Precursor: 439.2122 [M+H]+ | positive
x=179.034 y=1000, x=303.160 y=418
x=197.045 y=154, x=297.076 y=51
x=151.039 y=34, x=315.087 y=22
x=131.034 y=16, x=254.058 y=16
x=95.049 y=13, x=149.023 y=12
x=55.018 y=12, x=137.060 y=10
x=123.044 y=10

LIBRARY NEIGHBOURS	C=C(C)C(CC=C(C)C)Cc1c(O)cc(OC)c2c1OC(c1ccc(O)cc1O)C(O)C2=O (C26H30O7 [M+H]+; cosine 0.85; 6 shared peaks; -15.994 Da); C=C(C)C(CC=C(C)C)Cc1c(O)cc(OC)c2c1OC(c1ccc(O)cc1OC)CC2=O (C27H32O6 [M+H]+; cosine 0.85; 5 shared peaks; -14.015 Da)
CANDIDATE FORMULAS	C26H30O6 (+1.6 ppm), C18H34F4O5S (-3.2 ppm), C21H32Cl2N6 (-3.7 ppm); 73 CHNOPSFCl formulas within 5 ppm
FORMULA	C26H30O6
FRAGMENTS	303.160 C18H23O4+; 297.076 C17H13O5+; 179.034 C9H7O4+; 151.039 C8H7O3+
CLASS	Flavans
SMILES	C=C(C)C(CC=C(C)C)Cc1c(O)cc(OC)c2c1OC(c1ccc(O)cc1O)CC2=O
NAME	Kurarinone
INSTRUMENT	Orbitrap ID-X
COLLISION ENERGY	merged NCE 20/30/60
